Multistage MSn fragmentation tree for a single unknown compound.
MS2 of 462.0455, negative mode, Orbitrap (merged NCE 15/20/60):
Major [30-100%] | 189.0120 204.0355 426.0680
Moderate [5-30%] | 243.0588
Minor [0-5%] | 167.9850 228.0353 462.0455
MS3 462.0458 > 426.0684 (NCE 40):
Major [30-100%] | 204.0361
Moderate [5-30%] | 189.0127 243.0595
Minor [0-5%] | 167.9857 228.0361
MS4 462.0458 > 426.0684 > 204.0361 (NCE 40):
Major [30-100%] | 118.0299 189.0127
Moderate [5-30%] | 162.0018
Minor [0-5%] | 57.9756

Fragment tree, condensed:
C21H18Cl2N3O3S- -(ClH)-> C21H17ClN3O3S-
{"adduct": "[M+Cl]-", "formula": "C21H18ClN3O3S", "smiles": "COc1ccc(-c2cn3c(CC(=O)Nc4ccc(OC)c(Cl)c4)csc3n2)cc1"}
